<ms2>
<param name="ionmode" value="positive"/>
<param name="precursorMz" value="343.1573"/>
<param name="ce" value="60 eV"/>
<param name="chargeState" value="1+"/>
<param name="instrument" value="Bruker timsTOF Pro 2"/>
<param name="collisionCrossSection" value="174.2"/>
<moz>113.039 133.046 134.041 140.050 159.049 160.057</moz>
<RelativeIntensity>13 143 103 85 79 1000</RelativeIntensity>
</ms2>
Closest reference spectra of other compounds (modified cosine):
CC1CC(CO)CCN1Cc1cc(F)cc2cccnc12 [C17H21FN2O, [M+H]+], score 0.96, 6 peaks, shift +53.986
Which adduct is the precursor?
[M+H]+
Candidate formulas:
C12H25Cl2FN6 (-0.5 ppm), C18H19FN4O2 (+2.4 ppm), C10H23FN6O4S (+4.3 ppm), C14H25ClF2N2O3 (-6.3 ppm), C21H26S2 (+7.1 ppm); 55 CHNOPSFCl formulas within 10 ppm
Neutral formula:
C18H19FN4O2
How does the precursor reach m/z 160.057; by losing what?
C8H13N3O2
Putative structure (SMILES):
Cc1noc(C2CCC(CNCc3ccc(F)c4cccnc34)O2)n1
Annotated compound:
[(5-fluoroquinolin-8-yl)methyl]({[(2R,5S)-5-(3-methyl-1,2,4-oxadiazol-5-yl)oxolan-2-yl]methyl})amine
